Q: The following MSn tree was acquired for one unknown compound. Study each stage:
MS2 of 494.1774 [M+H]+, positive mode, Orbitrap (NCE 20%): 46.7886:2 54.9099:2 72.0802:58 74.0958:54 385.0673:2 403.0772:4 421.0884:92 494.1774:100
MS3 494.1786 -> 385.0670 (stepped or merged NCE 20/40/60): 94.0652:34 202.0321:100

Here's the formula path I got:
C23H32N3O5S2+ -(C4H15NO2)-> C19H17N2O3S2+
Formula	C23H31N3O5S2
Smiles	CCN(CC)S(=O)(=O)c1ccc(NC(=O)c2cccc(S(=O)(=O)N3CCC(C)CC3)c2)cc1
